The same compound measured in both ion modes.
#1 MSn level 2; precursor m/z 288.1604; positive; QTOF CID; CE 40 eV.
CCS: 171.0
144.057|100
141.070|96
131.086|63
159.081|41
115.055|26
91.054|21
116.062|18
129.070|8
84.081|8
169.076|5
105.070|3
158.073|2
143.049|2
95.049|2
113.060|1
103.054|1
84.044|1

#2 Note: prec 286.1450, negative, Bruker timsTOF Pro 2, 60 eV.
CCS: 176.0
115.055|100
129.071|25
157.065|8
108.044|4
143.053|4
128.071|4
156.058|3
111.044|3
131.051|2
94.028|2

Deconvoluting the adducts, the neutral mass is 287.1531 from 288.1604 as [M+H]+; 287.1523 from 286.1450 as [M-H]-.
{"formula": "C17H21NO3", "fragments": "from the [M-H]- precursor, 157.065 C11H9O-, 129.071 C10H9-, 128.071 C6H10NO2-, 115.055 C9H7-, 108.044 C6H6NO-", "smiles": "Cc1ccccc1C1CC1C(=O)NC(C)(C(=O)O)C1CC1"}
